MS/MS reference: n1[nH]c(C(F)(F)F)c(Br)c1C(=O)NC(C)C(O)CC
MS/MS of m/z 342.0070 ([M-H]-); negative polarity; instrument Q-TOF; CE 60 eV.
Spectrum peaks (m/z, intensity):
[78.918; 100 = Br- | 117.929; 45 | 142.925; 9 = C3BrN2- | 212.928; 30 = C4HBrF3N2-]
Collision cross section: 172.8
